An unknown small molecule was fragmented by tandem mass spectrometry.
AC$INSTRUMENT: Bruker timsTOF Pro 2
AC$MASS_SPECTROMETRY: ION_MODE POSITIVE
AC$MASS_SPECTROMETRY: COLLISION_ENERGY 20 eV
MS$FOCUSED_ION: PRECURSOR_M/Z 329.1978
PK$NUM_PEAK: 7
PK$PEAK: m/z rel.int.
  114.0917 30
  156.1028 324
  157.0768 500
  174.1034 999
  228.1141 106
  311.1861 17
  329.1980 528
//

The [M+H]+ assignment implies a neutral mass of 329.1978 - 1.0073 = 328.1905 Da.
Q: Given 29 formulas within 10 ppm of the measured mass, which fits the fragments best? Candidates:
C15H25FN4O3 -1.7 ppm, 100%
C18H24N4O2 +1.8 ppm, 100%
C11H21FN10O +6.5 ppm, 84%
Fragment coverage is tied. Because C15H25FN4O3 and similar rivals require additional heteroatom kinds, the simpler C18H24N4O2 is chosen (+1.8 ppm; RDBE 9).
Reading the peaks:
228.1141 C13H14N3O+, loss of C5H11NO
174.1034 C10H12N3+, loss of C8H13NO2
157.0768 C10H9N2+, loss of C8H16N2O2
156.1028 C8H14NO2+, loss of C10H11N3
Explained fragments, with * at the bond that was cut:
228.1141 *CCC(=O)NCc1ccccc1-n1cccn1
174.1034 *NCc1ccccc1-n1cccn1
157.0768 *Cc1ccccc1-n1cccn1
156.1028 *C(=O)CCNC(=O)C(C)(C)C
The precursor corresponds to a C18H24N4O2 species with structure n1(-c2ccccc2CNC(=O)CCNC(=O)C(C)(C)C)cccn1.
